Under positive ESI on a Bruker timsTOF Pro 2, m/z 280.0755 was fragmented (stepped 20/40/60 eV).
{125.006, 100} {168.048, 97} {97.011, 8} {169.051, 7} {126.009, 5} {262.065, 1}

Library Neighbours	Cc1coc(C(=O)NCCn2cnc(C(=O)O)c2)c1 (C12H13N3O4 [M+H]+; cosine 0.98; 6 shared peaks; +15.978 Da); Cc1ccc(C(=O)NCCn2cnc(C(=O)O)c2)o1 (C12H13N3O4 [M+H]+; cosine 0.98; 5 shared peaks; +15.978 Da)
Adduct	[M+H]+
Formula	C12H13N3O3S
Rdbe	8
Groups	carboxylic acid; amide; thiophene; imidazole
Smiles	Cc1csc(C(=O)NCCn2cnc(C(=O)O)c2)c1
